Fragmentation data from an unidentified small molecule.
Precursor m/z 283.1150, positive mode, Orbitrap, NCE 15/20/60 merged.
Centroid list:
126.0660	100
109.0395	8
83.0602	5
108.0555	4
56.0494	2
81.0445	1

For [M+H]+ the neutral molecule weighs 283.1150 - 1.0073 = 282.1077.
Candidates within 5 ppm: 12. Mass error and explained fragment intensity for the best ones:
C10H14N6O4 +0.3 ppm, 100%
C8H16F2N6OS +1.0 ppm, 100%
C10H20ClFN4S -1.4 ppm, 13%
C11H10N10 -4.5 ppm, 10%
C9H18N2O8 +5.0 ppm, 6%
Candidate C10H14N6O4 preferred (+0.3 ppm, RDBE 7); candidates such as C8H16F2N6OS achieve the same coverage only with more heteroatom kinds.
Fragment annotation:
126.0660 C5H8N3O+, loss of C5H7N3O3
109.0395 C5H5N2O+, loss of C5H10N4O3
108.0555 C5H6N3+, loss of C5H9N3O4
83.0602 C4H7N2+, loss of C6H8N4O4
Thus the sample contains 3'-Azido-3'-deoxy-5-methylcytidine (C10H14N6O4), drawn as [N+](=[N-])=NC1C(CO)OC(n2cc(C)c(N)nc2=O)C1O.
